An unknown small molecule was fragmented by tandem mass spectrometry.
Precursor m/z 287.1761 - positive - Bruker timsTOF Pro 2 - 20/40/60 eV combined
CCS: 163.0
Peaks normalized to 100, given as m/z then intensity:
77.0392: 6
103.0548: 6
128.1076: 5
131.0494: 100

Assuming [M+H]+, subtracting the adduct gives 287.1761 - 1.0073 = 286.1688 Da for the neutral.
16 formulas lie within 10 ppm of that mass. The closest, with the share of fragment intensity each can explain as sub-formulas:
C10H22N8S 0.0 ppm, 15%
C8H24FN6O2P +2.0 ppm, 90%
C17H22N2O2 +2.4 ppm, 100%
C12H23ClN6 +5.4 ppm, 95%
C10H19FN8O +7.8 ppm, 15%
Result: C17H22N2O2 explains the most MS/MS signal at +2.4 ppm, RDBE 8.
Fragments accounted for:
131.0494 C9H7O+, loss of C8H16N2O
128.1076 C7H14NO+, loss of C10H9NO
103.0548 C8H7+, loss of C9H16N2O2
77.0392 C6H5+, loss of C11H18N2O2; phenyl
Fragment-to-structure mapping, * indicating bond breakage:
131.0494 *Cc1cc2ccccc2o1
128.1076 *C1CN(C2CC2)CCO1
Compound: [(1-benzofuran-2-yl)methyl][(4-cyclopropylmorpholin-2-yl)methyl]amine. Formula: C17H22N2O2. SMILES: c1ccc2oc(CNCC3CN(C4CC4)CCO3)cc2c1.
